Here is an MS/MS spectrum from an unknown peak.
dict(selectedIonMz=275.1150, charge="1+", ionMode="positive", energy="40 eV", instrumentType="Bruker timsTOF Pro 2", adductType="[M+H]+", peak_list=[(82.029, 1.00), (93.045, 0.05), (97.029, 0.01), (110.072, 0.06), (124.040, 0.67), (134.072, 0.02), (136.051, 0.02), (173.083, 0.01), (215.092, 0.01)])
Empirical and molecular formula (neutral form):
C13H14N4O3
Best-matching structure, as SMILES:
CC(=O)Nc1cccnc1NC(=O)c1c(C)noc1C
